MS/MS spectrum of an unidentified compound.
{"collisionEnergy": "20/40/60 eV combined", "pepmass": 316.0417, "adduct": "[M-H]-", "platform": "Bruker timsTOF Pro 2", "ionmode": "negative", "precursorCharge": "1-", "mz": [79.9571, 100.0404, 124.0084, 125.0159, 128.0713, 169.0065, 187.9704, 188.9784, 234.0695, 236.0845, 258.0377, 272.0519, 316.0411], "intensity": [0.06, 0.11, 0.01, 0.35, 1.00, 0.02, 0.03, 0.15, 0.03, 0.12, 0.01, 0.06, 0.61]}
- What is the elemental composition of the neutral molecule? C13H16ClNO4S
- Write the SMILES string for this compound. O=C(O)CN(C1CCC1)S(=O)(=O)Cc1ccccc1Cl
